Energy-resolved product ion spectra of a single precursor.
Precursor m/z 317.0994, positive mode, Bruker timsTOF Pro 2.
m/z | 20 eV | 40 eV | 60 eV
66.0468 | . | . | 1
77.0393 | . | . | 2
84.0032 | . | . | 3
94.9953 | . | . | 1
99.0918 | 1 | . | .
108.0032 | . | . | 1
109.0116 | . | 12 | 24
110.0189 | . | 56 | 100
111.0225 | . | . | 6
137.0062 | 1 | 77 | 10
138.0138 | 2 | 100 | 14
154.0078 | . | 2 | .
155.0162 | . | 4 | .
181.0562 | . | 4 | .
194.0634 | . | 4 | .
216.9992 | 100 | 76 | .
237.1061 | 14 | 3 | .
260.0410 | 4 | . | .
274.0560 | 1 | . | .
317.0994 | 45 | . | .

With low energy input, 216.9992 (C8H9O3S2+) is the prominent product ion; with high energy input, 110.0189 (C6H6S+) is.
ADDUCT	[M+H]+
FRAGMENTS	237.1061 C12H17N2OS+; 216.9992 C8H9O3S2+; 138.0138 C7H6OS+; 137.0062 C7H5OS+; 110.0189 C6H6S+; 109.0116 C6H5S+
FORMULA	C13H20N2O3S2
SMILES	Cc1sc(C(=O)N2CCNC(C)C2)cc1CS(C)(=O)=O
NAME	1-[4-(methanesulfonylmethyl)-5-methylthiophene-2-carbonyl]-3-methylpiperazine
